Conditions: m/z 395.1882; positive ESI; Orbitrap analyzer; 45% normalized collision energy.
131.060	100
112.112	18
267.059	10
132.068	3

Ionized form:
[M+H]+
State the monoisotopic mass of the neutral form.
394.1827
So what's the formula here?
C22H26N4OS
Precursor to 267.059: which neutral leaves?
C7H16N2
Putative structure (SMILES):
CN1CCC(CNC(=O)c2ccccc2SCc2cn3ccccc3n2)CC1
